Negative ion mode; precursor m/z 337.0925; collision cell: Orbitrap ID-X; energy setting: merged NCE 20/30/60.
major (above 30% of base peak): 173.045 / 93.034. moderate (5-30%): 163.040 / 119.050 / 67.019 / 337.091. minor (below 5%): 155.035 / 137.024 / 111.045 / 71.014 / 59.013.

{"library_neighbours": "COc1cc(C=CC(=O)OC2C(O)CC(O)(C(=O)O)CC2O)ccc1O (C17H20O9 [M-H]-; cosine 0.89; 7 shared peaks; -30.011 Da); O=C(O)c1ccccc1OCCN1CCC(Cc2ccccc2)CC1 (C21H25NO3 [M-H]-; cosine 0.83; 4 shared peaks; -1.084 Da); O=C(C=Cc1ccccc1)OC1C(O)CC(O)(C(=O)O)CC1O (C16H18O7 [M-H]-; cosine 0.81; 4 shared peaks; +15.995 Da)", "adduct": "[M-H]-", "candidate_formulas": "C17H17ClF2N2O (+0.1 ppm), C10H19FN6O2S2 (+0.8 ppm), C16H18O8 (-1.2 ppm), C7H15ClF4N8O (+1.3 ppm), C8H20ClFN4O7 (-2.0 ppm); 42 CHNOPSFCl formulas within 5 ppm", "formula": "C16H18O8", "class": "Organooxygen compounds / Alcohols and polyols", "np_class": "Shikimates and Phenylpropanoids / Phenylpropanoids (C6-C3) / Cinnamic acids and derivatives", "groups": "carboxylic acid, ester, phenol, alcohol, benzene ring", "smiles": "OC1CC(O)(C(=O)O)CC(O)C1OC(=O)C=Cc1ccc(O)cc1", "name": "4-p-Coumaroylquinic acid", "reported_from": "Malus pumila, Malus domestica and 1 more"}
